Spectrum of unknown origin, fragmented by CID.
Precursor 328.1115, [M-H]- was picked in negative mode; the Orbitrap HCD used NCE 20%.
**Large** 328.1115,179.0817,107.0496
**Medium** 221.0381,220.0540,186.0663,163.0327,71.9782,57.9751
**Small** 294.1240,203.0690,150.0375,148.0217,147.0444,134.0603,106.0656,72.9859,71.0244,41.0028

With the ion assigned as [M-H]-, the free molecule has mass 328.1115 + 1.0073 = 329.1188.
27 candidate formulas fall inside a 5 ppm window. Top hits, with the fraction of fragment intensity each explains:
C14H17F2N3O4 +0.2 ppm, 81%
C17H19N3O2S -3.1 ppm, 100%
C8H18F2N7O3P +3.3 ppm, 77%
C8H21FN7O2PS -3.4 ppm, 95%
C17H16FN3O3 +3.7 ppm, 80%
Most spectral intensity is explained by C17H19N3O2S; it sits at -3.1 ppm with RDBE 10.
Product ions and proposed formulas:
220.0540 C10H10N3OS-, loss of C7H8O
179.0817 C9H11N2O2-, loss of C8H7NS
163.0327 C8H7N2S-, loss of C9H11NO2
107.0496 C7H7O-, loss of C10H11N3OS
71.9782 CN2S-, loss of C16H18NO2
Everything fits 2-{[(3-methylphenyl)oxy]acetyl}-N-(phenylmethyl)hydrazinecarbothioamide, C17H19N3O2S, SMILES Cc1cccc(OCC(=O)NNC(=S)NCc2ccccc2)c1.
